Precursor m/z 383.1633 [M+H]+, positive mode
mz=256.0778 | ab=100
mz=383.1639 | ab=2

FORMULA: C19H19FN6O2
PRECURSOR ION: C19H20FN6O2+
SMILES: Cc1ccc(C(=O)NC(C)c2nnnn2C)cc1NC(=O)c1ccccc1F
INSTRUMENT: Bruker timsTOF Pro 2
COLLISION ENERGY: 20 eV
CCS: 190.7
